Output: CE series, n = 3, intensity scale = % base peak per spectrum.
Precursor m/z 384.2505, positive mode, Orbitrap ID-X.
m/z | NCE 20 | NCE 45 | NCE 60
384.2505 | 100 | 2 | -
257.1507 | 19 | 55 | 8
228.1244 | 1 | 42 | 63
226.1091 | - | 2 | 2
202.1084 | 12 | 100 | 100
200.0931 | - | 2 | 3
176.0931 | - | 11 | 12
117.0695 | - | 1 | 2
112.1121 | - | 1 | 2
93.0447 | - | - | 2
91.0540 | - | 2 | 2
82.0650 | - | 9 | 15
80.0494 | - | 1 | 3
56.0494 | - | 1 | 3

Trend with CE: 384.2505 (C20H30N7O+) dominant early, 202.1084 (C10H12N5+) dominant late.
Ionized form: [M+H]+. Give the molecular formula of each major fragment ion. 257.1507 C13H17N6+, 228.1244 C12H14N5+, 202.1084 C10H12N5+, 176.0931 C8H10N5+, 82.0650 C5H8N+. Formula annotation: C20H29N7O. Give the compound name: 2-{4-[2-methyl-6-(1H-pyrazol-1-yl)pyrimidin-4-yl]piperazin-1-yl}-1-(4-methylpiperidin-1-yl)ethan-1-one. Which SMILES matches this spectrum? Cc1nc(N2CCN(CC(=O)N3CCC(C)CC3)CC2)cc(-n2cccn2)n1.
